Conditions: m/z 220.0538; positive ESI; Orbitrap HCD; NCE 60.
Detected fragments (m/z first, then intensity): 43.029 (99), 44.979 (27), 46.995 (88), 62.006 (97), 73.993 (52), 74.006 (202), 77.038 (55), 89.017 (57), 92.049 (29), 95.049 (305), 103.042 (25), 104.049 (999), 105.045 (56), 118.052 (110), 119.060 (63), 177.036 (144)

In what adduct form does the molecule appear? [M+H]+
Monoisotopic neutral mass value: 219.0466
Top-ranked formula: C10H9N3OS
Determine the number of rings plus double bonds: 8
Output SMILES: CSc1nc(=O)c(-c2ccccc2)n[nH]1
